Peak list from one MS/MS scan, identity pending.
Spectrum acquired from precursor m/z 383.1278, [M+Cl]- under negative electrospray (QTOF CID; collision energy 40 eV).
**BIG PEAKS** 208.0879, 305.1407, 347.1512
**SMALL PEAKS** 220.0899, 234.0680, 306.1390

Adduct [M+Cl]- -> M = 383.1278 - 34.9694 = 348.1584 Da
Mass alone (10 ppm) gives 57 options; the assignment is C20H20N4O2, error -0.7 ppm, RDBE 13.
Taking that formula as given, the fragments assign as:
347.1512 C20H19N4O2-, loss of hydrogen chloride (ClH)
305.1407 C18H17N4O-, loss of C2H3ClO
208.0879 C13H10N3-, loss of C7H10ClNO2
Rough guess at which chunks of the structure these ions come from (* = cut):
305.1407 *N1CCC(C(=O)Nc2cccc(-c3nc4ccccc4[nH]3)c2)C1
208.0879 *Nc1cccc(-c2nc3ccccc3[nH]2)c1
The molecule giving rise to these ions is CC(=O)N1CCC(C(=O)Nc2cccc(-c3nc4ccccc4[nH]3)c2)C1 (C20H20N4O2).
Be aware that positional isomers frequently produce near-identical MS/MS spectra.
